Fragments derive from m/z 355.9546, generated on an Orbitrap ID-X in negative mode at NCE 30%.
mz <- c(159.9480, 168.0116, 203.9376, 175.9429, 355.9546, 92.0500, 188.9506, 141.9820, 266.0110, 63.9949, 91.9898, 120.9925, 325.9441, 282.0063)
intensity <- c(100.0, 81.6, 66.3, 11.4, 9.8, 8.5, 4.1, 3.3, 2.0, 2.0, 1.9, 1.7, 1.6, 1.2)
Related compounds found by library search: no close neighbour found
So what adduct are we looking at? [M-H]-
What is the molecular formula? C14H9Cl2NO4S
MS2 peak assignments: 188.9506 C7H3Cl2O2-; 168.0116 C7H6NO2S-; 92.0500 C6H6N-
Mass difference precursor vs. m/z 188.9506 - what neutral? C7H5NO2S
How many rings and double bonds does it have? 10
Which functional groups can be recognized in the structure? amide; sulfone; phenol; benzene ring; aryl chloride
What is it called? Dotinurad
SMILES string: O=C(c1cc(Cl)c(O)c(Cl)c1)N1CS(=O)(=O)c2ccccc21
